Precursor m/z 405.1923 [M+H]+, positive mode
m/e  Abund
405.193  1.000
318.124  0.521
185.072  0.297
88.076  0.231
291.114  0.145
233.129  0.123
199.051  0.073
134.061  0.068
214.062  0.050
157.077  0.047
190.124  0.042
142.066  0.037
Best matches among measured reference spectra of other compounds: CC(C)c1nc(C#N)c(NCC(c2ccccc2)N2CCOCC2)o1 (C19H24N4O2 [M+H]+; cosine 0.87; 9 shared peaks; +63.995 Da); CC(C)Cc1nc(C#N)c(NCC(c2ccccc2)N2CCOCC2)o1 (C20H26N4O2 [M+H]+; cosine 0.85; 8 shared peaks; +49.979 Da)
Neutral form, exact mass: 404.1848
Formula: C23H24N4O3
Top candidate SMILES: COc1ccc(-c2nc(C#N)c(NCC(c3ccccc3)N3CCOCC3)o2)cc1
MS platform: Bruker timsTOF Pro 2
Collision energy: 20 eV
Collision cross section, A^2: 204.2
